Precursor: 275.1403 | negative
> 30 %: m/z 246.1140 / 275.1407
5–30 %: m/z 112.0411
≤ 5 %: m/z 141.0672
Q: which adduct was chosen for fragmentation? [M-H]-. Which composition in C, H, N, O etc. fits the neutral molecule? C15H20N2O3. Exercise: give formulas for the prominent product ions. 246.1140 C14H16NO3-; 141.0672 C6H9N2O2-; 112.0411 C5H6NO2-. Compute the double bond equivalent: 7. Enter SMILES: O(C)Cc1ccccc1CNC(=O)C1(C)CNC(=O)C1. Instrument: Bruker timsTOF Pro 2. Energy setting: 20 eV. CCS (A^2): 168.7.
